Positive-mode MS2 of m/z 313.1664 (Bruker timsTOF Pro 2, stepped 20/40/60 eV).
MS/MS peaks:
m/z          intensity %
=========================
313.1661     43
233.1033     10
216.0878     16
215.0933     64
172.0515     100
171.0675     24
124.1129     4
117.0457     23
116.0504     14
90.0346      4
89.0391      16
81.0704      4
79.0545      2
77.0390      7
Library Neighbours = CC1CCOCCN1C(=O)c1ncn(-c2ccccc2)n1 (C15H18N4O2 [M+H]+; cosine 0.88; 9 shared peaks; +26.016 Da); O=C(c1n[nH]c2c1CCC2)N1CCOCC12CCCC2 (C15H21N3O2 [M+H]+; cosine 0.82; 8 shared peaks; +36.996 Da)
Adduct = [M+H]+
Formula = C17H20N4O2
Diagnostic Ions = 77.0390 = phenyl
Smiles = O=C(c1cnn(-c2ccccc2)n1)N1CCOC2CCCCC21
